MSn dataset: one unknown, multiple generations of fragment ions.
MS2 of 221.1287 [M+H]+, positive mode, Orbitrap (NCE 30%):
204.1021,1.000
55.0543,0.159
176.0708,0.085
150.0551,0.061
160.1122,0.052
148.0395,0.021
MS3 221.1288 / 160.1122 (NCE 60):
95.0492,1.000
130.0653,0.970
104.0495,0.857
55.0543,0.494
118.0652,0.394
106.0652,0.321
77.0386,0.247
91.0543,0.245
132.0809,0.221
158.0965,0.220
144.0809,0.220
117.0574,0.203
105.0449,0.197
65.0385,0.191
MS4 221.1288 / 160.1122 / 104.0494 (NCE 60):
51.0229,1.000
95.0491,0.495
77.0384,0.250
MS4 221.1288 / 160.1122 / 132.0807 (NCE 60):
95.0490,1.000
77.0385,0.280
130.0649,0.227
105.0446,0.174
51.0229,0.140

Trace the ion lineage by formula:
C12H17N2O2+, minus CH3NO2 gives C11H14N+, minus C4H8 gives C7H6N+
C12H17N2O2+, minus CH3NO2 gives C11H14N+, minus C2H4 gives C9H10N+
- Proposed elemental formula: C12H16N2O2
- Write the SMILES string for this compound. NC1CCN(c2ccc(C(=O)O)cc2)CC1
